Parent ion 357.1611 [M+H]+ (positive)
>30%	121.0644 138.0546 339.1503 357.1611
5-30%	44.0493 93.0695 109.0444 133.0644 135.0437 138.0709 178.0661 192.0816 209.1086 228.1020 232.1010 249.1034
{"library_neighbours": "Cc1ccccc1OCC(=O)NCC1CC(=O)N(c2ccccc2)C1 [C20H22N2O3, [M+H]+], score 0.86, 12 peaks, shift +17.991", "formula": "C20H21FN2O3", "fragments": "339.1503 C20H20FN2O2+, 192.0816 C11H11FNO+, 178.0661 C10H9FNO+, 138.0709 C8H9FN+, 138.0546 C7H8NO2+, 135.0437 C8H7O2+, 133.0644 C9H9O+, 121.0644 C8H9O+", "smiles": "Cc1ccc(OCC(=O)NCC2CC(=O)N(c3ccc(F)cc3)C2)cc1", "instrument": "Orbitrap ID-X", "collision_energy": "NCE 30"}
